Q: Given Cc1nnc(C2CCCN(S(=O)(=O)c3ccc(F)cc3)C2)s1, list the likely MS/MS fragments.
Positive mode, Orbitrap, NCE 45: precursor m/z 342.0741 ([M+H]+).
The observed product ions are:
m/z;rel. int.;assignment
68.0492;19;C4H6N+
82.0649;13;C5H8N+
83.0727;100;C5H9N+
123.0351;16;
127.0323;14;C5H7N2S+
141.0480;15;C6H9N2S+
153.0481;29;C7H9N2S+
158.9910;55;C6H4FO2S+
167.0638;90;C8H11N2S+
202.0332;13;C8H9FNO2S+
242.0647;24;C11H13FNO2S+
342.0744;27;C14H17FN3O2S2+
